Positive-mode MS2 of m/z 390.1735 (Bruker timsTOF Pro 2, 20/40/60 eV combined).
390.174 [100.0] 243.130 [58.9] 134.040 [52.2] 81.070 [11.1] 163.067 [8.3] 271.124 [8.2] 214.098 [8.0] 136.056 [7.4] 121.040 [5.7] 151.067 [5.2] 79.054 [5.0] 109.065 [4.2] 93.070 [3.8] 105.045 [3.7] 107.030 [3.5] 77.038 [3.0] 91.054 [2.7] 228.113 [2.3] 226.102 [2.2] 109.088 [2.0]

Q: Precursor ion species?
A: [M+H]+
Q: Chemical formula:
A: C22H20FN5O
Q: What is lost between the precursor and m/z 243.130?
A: C7H5N3O
Q: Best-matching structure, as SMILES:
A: c1ccncc1-c1noc(C23CCCC2CN(Cc2cc(F)ccc2C#N)C3)n1
